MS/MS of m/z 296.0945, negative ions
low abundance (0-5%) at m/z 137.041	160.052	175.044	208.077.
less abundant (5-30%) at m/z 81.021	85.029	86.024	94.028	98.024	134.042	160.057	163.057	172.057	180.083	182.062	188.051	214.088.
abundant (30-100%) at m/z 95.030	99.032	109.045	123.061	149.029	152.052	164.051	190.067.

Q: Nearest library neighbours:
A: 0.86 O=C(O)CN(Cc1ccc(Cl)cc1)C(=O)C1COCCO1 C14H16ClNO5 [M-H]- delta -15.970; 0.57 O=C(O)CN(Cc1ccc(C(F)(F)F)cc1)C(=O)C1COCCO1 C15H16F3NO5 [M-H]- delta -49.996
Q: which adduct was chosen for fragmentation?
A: [M-H]-
Q: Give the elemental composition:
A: C14H16FNO5
Q: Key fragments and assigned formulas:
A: 123.061 C8H8F-, 109.045 C7H6F-, 99.032 C4H5NO2-
Q: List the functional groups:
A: carboxylic acid; amide; benzene ring; aryl fluoride
Q: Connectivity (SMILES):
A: O=C(O)CN(Cc1ccc(F)cc1)C(=O)C1COCCO1
Q: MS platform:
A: Bruker timsTOF Pro 2
Q: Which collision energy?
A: 40 eV
Q: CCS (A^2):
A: 182.4
